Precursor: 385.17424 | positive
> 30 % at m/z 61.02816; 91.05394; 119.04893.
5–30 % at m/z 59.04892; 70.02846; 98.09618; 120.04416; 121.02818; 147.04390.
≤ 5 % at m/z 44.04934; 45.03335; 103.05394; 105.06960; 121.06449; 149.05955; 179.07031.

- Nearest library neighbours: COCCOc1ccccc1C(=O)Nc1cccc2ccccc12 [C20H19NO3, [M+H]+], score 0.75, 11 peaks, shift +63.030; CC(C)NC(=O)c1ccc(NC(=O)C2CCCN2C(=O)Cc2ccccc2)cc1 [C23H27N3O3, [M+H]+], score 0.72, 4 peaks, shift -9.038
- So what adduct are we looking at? [M+H]+
- Theoretical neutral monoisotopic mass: 384.1685
- State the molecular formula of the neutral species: C21H24N2O5
- Moieties: amide, methoxy, benzene ring, morpholine
- Structure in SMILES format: COCCOc1ccccc1C(=O)Nc1ccc(C(=O)N2CCOCC2)cc1
- MS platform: Orbitrap ID-X
- Energy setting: 60% (normalized)
